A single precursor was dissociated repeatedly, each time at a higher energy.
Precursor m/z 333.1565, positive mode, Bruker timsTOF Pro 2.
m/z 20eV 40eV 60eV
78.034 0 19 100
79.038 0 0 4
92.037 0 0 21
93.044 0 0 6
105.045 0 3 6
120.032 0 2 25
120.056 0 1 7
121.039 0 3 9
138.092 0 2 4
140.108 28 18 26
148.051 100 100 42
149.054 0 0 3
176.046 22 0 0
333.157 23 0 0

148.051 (C7H6N3O+) rules the low-energy spectrum, and 78.034 (C5H4N+) rules the high-energy one.
Q: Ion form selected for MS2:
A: [M+H]+
Q: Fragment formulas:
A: 176.046 C8H6N3O2+; 148.051 C7H6N3O+; 140.108 C8H14NO+; 78.034 C5H4N+
Q: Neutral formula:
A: C16H20N4O4
Q: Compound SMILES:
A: O=C(O)CCC1CCCCN1C(=O)Cn1nc2ccccn2c1=O
